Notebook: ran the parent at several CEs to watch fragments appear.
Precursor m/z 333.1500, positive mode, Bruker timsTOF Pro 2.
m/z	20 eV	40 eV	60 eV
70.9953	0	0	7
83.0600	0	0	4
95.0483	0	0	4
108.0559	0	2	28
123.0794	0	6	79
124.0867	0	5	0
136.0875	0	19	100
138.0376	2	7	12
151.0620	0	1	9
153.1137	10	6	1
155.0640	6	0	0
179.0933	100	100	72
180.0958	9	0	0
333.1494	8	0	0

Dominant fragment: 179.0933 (C8H11N4O+) at low energy, 136.0875 (C7H10N3+) at high energy.
1. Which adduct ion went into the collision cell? [M+H]+
2. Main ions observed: 179.0933 C8H11N4O+, 138.0376 C7H8NS+, 136.0875 C7H10N3+, 108.0559 C5H6N3+
3. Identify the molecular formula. C15H20N6OS
4. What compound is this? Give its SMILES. O=C(NCCc1nnc2n1CCC2)NCc1csc(C2CC2)n1
